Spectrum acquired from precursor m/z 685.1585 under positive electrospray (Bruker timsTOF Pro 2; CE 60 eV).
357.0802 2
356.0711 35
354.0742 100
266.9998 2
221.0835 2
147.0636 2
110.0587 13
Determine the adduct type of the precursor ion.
[2M+Na]+
Molecular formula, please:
C15H14ClN5O2
Exercise: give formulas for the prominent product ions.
110.0587 C4H9NNaO+
Structure, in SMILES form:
N#Cc1ccc(-n2ccc(NC(=O)N3CCC(O)C3)n2)c(Cl)c1
Which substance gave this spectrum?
N-[1-(2-chloro-4-cyanophenyl)-1H-pyrazol-3-yl]-3-hydroxypyrrolidine-1-carboxamide
